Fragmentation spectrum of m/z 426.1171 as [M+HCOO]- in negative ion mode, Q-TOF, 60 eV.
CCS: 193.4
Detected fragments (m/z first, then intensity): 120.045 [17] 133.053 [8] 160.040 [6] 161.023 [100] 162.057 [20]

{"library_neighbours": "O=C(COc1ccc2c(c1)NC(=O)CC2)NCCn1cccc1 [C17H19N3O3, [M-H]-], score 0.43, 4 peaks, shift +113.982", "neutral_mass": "381.1188", "candidate_formulas": "C19H18F3NO4 (+0.3 ppm), C11H20ClF4N5O3 (-0.5 ppm), C13H27F3NO2PS2 (+4.2 ppm), C17H15F4N5O (-6.2 ppm), C14H25Cl2N5OS (+8.4 ppm); 123 CHNOPSFCl formulas within 10 ppm", "formula": "C19H18F3NO4", "smiles": "c1c(OCC(O)COc2ccccc2C(F)(F)F)ccc2c1NC(=O)CC2"}
